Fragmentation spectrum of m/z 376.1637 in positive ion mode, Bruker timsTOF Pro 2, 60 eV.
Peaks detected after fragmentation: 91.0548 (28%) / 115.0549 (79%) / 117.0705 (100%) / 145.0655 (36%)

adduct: [M+H]+
precursor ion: C20H21F3N3O+
fragments: 145.0655 C10H9O+; 91.0548 C7H7+
formula: C20H20F3N3O
rdbe: 11
groups: amide, benzene ring, pyridine, piperazine, trifluoromethyl
smiles: O=C(c1cccc2c1CCC2)N1CCN(c2ccc(C(F)(F)F)cn2)CC1
